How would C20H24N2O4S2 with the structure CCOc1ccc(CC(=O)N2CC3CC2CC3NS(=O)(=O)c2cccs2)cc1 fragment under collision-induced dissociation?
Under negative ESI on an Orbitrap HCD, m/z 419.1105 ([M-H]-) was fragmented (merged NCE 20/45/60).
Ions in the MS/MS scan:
419.1106	461	C20H23N2O4S2-
257.0422	999	C10H13N2O2S2-
173.0383	21	C6H9N2O2S-
161.9683	75	C4H4NO2S2-
146.9574	75	C4H3O2S2-
144.0118	31	C5H6NO2S-
96.9986	34	C4H3NS-
82.9955	87	C4H3S-
80.0500	34	C5H6N-
64.9697	66	HO2S-
63.9619	172	O2S-
